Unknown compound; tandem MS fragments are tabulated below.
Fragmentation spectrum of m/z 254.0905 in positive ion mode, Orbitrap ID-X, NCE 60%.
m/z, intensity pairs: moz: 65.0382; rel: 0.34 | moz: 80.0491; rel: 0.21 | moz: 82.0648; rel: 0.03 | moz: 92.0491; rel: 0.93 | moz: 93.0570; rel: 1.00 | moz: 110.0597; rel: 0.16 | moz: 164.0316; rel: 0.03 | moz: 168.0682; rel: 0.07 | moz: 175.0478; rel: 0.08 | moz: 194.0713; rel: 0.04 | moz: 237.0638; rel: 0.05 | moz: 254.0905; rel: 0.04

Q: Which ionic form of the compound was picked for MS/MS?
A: [M+H]+
Q: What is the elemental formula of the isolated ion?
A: C12H11F3N3+
Q: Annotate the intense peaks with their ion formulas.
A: 93.0570 C6H7N+, 92.0491 C6H6N+, 80.0491 C5H6N+
Q: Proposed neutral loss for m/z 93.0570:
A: C6H4F3N2
Q: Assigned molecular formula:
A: C12H10F3N3
Q: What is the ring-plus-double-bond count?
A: 8
Q: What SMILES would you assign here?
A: FC(F)(F)c1ccnc(NCc2cccnc2)c1
